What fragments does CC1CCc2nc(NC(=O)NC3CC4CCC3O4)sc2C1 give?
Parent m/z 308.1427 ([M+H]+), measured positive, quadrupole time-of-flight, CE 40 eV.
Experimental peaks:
over 30%: 169.080 [C8H13N2S+] | 5 to 30%: 127.033 [C5H7N2S+],195.059 [C9H11N2OS+]
